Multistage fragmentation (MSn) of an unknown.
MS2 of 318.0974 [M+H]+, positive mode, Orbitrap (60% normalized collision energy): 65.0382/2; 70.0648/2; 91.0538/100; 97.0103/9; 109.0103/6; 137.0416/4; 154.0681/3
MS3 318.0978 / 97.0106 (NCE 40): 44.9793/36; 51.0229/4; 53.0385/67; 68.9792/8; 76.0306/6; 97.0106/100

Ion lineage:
C17H20NOS2+, minus C12H15NOS gives C5H5S+
- Candidate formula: C17H19NOS2
- Best-matching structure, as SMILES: O=C(CSCc1ccccc1)NCC1(c2ccsc2)CC1
